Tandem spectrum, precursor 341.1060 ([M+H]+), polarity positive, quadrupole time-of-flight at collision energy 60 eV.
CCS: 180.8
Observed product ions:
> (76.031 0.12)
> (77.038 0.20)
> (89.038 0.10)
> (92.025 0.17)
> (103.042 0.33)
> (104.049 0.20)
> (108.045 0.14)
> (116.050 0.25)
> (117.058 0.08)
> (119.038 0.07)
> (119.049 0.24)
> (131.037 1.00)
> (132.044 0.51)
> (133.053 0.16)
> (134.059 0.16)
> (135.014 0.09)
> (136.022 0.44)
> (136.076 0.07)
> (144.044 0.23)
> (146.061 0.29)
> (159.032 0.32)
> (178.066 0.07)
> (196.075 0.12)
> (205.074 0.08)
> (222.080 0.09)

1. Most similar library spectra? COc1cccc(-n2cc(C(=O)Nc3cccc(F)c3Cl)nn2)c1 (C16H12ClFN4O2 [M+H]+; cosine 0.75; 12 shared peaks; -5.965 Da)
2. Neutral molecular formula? C17H16N4O2S
3. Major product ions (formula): 136.022 C7H6NS+; 104.049 C7H6N+; 103.042 C7H5N+; 77.038 C6H5+; 76.031 C6H4+
4. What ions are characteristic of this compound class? 77.038 = phenyl
5. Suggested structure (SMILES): COc1ccc(-n2cc(C(=O)Nc3ccccc3SC)nn2)cc1
6. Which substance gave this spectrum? 1-(4-methoxyphenyl)-N-[2-(methylsulfanyl)phenyl]-1H-1,2,3-triazole-4-carboxamide
